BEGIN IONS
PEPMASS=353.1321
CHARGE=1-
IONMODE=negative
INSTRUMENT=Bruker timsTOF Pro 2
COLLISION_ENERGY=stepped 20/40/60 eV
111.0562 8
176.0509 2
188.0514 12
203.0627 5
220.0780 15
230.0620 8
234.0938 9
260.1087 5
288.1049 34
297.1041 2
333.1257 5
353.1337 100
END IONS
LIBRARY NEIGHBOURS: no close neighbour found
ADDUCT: [M-H]-
CANDIDATE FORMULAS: C17H20F2N2O4 (+0.7 ppm), C11H22N4O9 (+2.0 ppm), C15H19F5N2O2 (+7.6 ppm); 76 CHNOPSFCl formulas within 10 ppm
FORMULA: C17H20F2N2O4
PRECURSOR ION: C17H19F2N2O4-
FRAGMENTS: 234.0938 C13H13FNO2-; 220.0780 C12H11FNO2-; 188.0514 C11H7FNO-
RDBE: 8
NAME: 1-[4-(2,4-difluorophenyl)oxane-4-carbonyl]-3-hydroxypyrrolidine-3-carboxamide
SMILES: NC(=O)C1(O)CCN(C(=O)C2(c3ccc(F)cc3F)CCOCC2)C1
